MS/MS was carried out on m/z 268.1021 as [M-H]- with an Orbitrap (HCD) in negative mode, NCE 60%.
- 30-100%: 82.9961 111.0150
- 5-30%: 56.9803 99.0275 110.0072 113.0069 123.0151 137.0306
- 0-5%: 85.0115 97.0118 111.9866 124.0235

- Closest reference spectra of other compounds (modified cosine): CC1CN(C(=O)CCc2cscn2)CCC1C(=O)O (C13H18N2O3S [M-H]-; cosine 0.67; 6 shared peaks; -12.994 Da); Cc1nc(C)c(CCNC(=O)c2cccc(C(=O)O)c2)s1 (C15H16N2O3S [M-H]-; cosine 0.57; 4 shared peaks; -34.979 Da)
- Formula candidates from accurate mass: C10H20FNO4S (-1.2 ppm), C8H14F3N5O2 (-2.2 ppm), C13H19NO3S (+3.0 ppm), C9H18F2N3O2P (-4.1 ppm), C10H18ClF2N3O (-4.7 ppm); 8 CHNOPSFCl formulas within 5 ppm
- Identify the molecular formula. C13H19NO3S
- MS2 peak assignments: 123.0151 C6H5NS-, 111.0150 C5H5NS-, 82.9961 C4H3S-
- Structure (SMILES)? O=C(O)c1sccc1CN1CCCCCC1CO
